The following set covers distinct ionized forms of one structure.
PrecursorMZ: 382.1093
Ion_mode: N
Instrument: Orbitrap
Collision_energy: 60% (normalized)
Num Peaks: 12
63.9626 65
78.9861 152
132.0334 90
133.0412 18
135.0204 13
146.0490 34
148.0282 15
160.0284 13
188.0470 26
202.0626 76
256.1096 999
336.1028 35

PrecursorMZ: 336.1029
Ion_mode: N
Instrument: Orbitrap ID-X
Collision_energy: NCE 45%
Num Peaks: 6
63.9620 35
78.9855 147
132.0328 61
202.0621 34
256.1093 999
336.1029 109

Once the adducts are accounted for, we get 337.1111 from 382.1093 as [M+HCOO]-; 337.1102 from 336.1029 as [M-H]-.
Question: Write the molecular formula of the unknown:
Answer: C15H19N3O4S
Question: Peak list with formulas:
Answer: from the [M+HCOO]- precursor, 256.1096 C14H14N3O2-; 202.0626 C10H8N3O2-; 132.0334 C7H4N2O-; 78.9861 CH3O2S-; 63.9626 O2S-
Question: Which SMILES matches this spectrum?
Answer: CS(=O)(=O)C1CCCN(C(=O)c2ccc3[nH]c(=O)[nH]c3c2)CC1
